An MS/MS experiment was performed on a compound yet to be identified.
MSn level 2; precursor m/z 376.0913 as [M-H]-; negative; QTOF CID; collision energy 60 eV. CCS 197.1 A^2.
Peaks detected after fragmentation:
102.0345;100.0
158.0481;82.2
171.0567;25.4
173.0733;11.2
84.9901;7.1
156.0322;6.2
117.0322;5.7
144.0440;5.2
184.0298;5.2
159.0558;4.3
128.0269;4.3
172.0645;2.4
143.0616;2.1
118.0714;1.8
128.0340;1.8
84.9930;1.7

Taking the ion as [M-H]-, the neutral mass is 376.0913 + 1.0073 = 377.0986 Da.
Taking C18H14F3N3O3 from the 129 candidates at 10 ppm (-0.4 ppm error, RDBE 12).
Formulas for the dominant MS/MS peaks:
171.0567 C10H7N2O-, loss of C8H6F3NO2
159.0558 C9H7N2O-, loss of C9H6F3NO2
158.0481 C9H6N2O-, loss of C9H7F3NO2
156.0322 C9H4N2O-, loss of C9H9F3NO2
144.0440 C9H6NO-, loss of C9H7F3N2O2
102.0345 C7H4N-, loss of C11H9F3N2O3
84.9901 CF3O-, loss of C17H13N3O2
Which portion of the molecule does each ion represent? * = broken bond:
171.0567 *Cc1nn(C)c(=O)c2ccccc12
159.0558 *c1nn(C)c(=O)c2ccccc12
158.0481 *c1nn(C)c(=O)c2ccccc12
156.0322 *Cc1nn(*)c(=O)c2ccccc12
Record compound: 2-(3-methyl-4-oxo-3,4-dihydrophthalazin-1-yl)-N-[3-(trifluoromethoxy)phenyl]acetamide [C18H14F3N3O3] Cn1nc(CC(=O)Nc2cccc(OC(F)(F)F)c2)c2ccccc2c1=O
